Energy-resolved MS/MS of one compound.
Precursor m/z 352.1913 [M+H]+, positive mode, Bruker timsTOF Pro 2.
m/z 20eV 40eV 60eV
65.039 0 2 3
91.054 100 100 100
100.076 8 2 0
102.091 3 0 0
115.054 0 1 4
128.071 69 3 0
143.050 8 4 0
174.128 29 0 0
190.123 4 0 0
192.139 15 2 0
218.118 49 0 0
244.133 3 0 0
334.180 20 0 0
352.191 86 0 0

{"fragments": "334.180 C22H24NO2+; 218.118 C13H16NO2+; 192.139 C12H18NO+; 174.128 C12H16N+; 128.071 C6H10NO2+; 91.054 C7H7+", "formula": "C22H25NO3", "smiles": "O=C(N1CCC(COCc2ccccc2)C1)C1(O)Cc2ccccc2C1", "name": "2-{3-[(benzyloxy)methyl]pyrrolidine-1-carbonyl}-2,3-dihydro-1H-inden-2-ol"}
